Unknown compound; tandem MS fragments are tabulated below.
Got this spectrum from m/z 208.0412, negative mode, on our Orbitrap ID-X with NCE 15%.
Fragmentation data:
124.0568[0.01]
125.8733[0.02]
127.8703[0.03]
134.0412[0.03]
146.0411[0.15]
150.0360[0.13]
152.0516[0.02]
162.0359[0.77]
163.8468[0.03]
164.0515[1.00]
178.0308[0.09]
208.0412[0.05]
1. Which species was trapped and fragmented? [M-H]-
2. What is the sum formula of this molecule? C10H8FNO3
3. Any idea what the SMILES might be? O=C1CC(C(=O)O)c2ccc(F)cc2N1
